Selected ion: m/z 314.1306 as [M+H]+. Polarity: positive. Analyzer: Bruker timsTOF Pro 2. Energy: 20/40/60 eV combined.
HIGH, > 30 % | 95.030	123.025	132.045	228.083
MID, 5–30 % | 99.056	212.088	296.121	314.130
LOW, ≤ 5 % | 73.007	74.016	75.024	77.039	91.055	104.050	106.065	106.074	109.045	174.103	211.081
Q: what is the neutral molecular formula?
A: C17H16FN3O2
Q: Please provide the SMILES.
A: O=C(Nc1ccccc1CN1CCNC1=O)c1ccc(F)cc1
Q: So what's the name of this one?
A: 4-fluoro-N-{2-[(2-oxoimidazolidin-1-yl)methyl]phenyl}benzamide
